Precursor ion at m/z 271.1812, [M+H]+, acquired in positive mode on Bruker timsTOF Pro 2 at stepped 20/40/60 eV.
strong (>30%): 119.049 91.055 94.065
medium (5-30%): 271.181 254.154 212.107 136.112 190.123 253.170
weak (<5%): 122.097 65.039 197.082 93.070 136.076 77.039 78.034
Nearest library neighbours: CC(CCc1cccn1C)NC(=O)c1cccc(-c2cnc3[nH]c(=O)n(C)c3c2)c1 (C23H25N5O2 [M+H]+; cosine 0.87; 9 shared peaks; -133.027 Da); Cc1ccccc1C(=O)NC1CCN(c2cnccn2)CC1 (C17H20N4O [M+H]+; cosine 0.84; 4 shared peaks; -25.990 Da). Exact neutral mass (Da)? 270.1732. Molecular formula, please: C17H22N2O. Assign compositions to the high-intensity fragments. 119.049 C8H7O+, 94.065 C6H8N+, 91.055 C7H7+. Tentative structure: Cc1cccc(C(=O)NC(C)CCc2cccn2C)c1.
